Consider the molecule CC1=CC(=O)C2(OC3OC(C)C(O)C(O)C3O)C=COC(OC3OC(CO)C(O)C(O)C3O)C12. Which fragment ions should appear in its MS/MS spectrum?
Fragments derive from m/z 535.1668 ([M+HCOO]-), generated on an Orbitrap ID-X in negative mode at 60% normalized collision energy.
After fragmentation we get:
strong (>30%): 59.013 71.014 135.045 163.040
medium (5-30%): 85.029 89.024 101.024 107.050 113.024 119.050 158.037 159.045
